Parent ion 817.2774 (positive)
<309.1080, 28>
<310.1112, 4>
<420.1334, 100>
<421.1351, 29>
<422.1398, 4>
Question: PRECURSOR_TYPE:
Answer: [2M+Na]+
Question: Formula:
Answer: C21H20FN3O4
Question: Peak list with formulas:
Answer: 420.1334 C21H20FN3NaO4+
Question: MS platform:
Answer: Bruker timsTOF Pro 2
Question: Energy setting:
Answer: 60 eV
Question: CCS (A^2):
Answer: 271.1
